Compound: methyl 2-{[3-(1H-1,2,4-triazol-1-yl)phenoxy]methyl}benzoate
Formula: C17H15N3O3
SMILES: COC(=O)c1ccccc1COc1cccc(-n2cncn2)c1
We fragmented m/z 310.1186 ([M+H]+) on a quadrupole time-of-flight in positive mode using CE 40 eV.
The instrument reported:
**over 30%** 149.060 [C9H9O2+], 161.059, 162.067 [C8H8N3O+]
**5 to 30%** 79.042, 91.054 [C7H7+], 119.049 [C8H7O+], 133.064 [C9H9O+]
**up to 5%** 106.053, 107.049 [C7H7O+], 135.056, 176.082 [C9H10N3O+]
